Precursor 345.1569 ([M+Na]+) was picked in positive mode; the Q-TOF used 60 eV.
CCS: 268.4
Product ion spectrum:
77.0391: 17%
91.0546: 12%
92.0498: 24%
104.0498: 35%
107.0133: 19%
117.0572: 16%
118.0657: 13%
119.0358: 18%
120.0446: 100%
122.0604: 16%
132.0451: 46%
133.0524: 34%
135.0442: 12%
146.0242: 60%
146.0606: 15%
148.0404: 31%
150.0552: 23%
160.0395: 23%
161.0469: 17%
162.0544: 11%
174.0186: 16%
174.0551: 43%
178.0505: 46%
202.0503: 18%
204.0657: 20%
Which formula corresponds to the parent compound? C20H22N2O2. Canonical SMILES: Cc1cc2cc(CNC3CCOC3c3cccnc3)oc2cc1C.
